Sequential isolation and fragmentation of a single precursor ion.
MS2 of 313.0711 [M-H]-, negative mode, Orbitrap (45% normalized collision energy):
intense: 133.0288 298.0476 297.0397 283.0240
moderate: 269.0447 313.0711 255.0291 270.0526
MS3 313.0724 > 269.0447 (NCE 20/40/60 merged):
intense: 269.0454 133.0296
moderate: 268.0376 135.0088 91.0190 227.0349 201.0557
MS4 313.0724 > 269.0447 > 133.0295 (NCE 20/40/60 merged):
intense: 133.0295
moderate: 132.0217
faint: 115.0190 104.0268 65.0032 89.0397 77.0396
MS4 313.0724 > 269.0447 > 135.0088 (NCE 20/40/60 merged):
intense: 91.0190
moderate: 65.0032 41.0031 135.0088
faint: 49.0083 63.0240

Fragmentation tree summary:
C17H13O6- -(C2H4O)-> C15H9O5-
1. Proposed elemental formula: C17H14O6
2. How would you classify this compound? Phenylpropanoids and polyketides > Flavonoids
3. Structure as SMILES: c1(O)ccc(-c2cc(=O)c3c(OC)cc(OC)cc3o2)cc1O
4. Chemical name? 5,7-Dimethoxyluteolin
